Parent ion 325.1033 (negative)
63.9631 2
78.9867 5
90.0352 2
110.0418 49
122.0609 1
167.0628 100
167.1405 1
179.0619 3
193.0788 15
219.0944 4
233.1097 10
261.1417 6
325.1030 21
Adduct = [M-H]-
Formula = C15H19FN2O3S
Fragments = 261.1417 C15H18FN2O-; 233.1097 C13H14FN2O-; 193.0788 C10H10FN2O-; 167.0628 C8H8FN2O-; 110.0418 C6H5FN-
Smiles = O=C(CN1CCS(=O)(=O)CC1C1CC1)Nc1cccc(F)c1
Instrument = Bruker timsTOF Pro 2
Collision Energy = 20/40/60 eV combined
Ccs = 174.8
